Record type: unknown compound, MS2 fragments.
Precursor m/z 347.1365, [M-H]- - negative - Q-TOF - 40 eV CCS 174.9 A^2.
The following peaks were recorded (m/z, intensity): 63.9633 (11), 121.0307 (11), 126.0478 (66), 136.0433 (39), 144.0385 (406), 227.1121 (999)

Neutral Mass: 348.1432
Precursor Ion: C14H21F2N4O2S-
Formula: C14H22F2N4O2S
Rdbe: 5
Groups: sulfonamide, pyrrolidine, pyrimidine
Smiles: CCCCS(=O)(=O)N1CCC(CNc2nccc(C(F)F)n2)C1
